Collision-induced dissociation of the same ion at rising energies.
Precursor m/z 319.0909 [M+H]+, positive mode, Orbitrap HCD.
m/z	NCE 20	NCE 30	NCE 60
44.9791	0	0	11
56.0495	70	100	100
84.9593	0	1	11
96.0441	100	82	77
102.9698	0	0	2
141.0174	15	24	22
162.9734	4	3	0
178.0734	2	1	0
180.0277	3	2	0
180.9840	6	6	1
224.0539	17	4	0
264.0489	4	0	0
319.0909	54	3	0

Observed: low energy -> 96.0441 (C5H6NO+) base peak; high energy -> 56.0495 (C3H6N+) base peak.
Best-fit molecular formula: C16H15FN2O2S. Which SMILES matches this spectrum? O=C(CSc1ccc(F)cc1)N1CC(Oc2ccncc2)C1.
